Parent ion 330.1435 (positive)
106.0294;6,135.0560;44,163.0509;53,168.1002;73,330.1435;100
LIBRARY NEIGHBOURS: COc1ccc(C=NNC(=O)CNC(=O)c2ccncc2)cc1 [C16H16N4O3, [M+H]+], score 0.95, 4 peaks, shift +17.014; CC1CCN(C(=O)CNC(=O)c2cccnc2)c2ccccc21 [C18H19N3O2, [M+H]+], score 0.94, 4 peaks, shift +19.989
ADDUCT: [M+H]+
CANDIDATE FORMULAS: C11H28N3O2PS2 (+0.5 ppm), C15H18F3N3O2 (+3.4 ppm), C14H29Cl2NOS (+4.7 ppm), C14H20FN3O5 (-7.5 ppm); 47 CHNOPSFCl formulas within 10 ppm
FORMULA: C15H18F3N3O2
PRECURSOR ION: C15H19F3N3O2+
FRAGMENTS: 168.1002 C7H13F3N+; 163.0509 C8H7N2O2+
GROUPS: amide; pyridine; pyrrolidine; trifluoromethyl
SMILES: CC1(C)C(C(F)(F)F)CCN1C(=O)CNC(=O)c1cccnc1
INSTRUMENT: Bruker timsTOF Pro 2
COLLISION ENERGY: 20 eV
CCS: 184.7
